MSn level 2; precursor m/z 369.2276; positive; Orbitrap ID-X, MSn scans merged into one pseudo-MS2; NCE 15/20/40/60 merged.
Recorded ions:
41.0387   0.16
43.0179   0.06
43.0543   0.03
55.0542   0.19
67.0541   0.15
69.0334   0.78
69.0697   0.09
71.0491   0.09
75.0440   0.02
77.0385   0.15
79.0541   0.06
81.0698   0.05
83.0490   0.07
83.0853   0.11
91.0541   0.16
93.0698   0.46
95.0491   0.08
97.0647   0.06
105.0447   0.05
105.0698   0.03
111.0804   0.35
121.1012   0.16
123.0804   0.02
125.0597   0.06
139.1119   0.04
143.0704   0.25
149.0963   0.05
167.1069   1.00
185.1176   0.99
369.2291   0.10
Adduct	[M+H-H2O]+
Neutral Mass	386.2305
Precursor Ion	C20H33O6+
Formula	C20H34O7
Smiles	CC(O)CC1CCC(C(C)C(=O)OC(C)CC2CCC(C(C)C(=O)O)O2)O1
